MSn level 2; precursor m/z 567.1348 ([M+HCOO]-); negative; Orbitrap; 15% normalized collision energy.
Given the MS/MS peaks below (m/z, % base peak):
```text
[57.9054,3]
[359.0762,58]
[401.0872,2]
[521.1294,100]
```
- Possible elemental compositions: C24H26O13 (-1.4 ppm), C19H29F3O11S (-3.2 ppm), C21H18F4N8O4 (-4.1 ppm), C17H26ClF3N4O9 (+4.9 ppm); 290 CHNOPSFCl formulas within 5 ppm
- Formula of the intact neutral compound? C24H26O13
- Precursor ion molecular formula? C25H27O15-
- Exercise: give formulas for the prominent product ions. 521.1294 C24H25O13-; 359.0762 C18H15O8-
- Mass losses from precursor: CH2O2 (formic acid from the adduct) to 521.1294
- Which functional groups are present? phenol, alcohol, methoxy, glycoside, benzene ring
- Name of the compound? Iridin
- SMILES: c1(OC)c(OC2OC(CO)C(O)C(O)C2O)cc2occ(-c3cc(O)c(OC)c(OC)c3)c(=O)c2c1O
- What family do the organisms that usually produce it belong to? Iridaceae
